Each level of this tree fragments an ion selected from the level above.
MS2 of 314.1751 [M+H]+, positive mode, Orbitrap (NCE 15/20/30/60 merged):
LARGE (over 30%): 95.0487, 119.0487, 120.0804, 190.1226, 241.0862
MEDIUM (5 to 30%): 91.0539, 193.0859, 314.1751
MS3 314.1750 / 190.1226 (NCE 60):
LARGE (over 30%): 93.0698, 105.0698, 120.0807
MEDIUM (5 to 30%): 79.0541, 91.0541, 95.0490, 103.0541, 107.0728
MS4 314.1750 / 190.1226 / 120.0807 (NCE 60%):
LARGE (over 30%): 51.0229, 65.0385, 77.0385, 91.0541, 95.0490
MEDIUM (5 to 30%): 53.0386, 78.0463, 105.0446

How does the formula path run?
C19H24NO3+, minus C7H8O2 gives C12H16NO+, minus C4H6O gives C8H10N+
- Composition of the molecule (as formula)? C19H23NO3
- SMILES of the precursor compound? COc1ccccc1OCCCC(=O)Nc1ccc(C)c(C)c1
